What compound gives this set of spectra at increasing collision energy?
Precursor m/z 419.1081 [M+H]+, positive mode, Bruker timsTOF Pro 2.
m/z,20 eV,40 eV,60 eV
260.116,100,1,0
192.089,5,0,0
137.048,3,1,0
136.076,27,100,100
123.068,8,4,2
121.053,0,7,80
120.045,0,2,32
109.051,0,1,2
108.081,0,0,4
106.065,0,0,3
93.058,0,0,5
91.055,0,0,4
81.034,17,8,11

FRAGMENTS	136.076 C8H10NO+, 121.053 C7H7NO+, 120.045 C7H6NO+, 81.034 C5H5O+
FORMULA	C20H19FN2O5S
SMILES	COc1ccccc1N(CC(=O)NCc1ccco1)S(=O)(=O)c1ccc(F)cc1
NAME	N-[(furan-2-yl)methyl]-2-[N-(2-methoxyphenyl)-4-fluorobenzenesulfonamido]acetamide
